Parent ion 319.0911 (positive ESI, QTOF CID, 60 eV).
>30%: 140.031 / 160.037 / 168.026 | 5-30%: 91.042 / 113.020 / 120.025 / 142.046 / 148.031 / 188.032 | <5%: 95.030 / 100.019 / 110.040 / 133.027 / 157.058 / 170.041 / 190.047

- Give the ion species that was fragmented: [M+H]+
- Neutral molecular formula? C13H13F3N2O4
- Connectivity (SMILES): Cc1nc(C(F)(F)F)ccc1C(=O)NC1CCOC1C(=O)O
